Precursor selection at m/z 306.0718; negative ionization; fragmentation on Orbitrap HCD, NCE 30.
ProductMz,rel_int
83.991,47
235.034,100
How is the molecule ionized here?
[M-H]-
What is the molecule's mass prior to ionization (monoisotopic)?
307.0791
Precursor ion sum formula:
C14H13FN3O2S-
What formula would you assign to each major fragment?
83.991 C3H2NS-
Q: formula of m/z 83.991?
C3H2NS-
If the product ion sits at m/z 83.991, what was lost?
C11H11FN2O2
What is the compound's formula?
C14H14FN3O2S
RDBE:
9
Substructure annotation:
amide, benzene ring, thiazole, aryl fluoride
Structure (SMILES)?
c1(F)ccccc1CNC(=O)c1csc(C(=O)NCC)n1
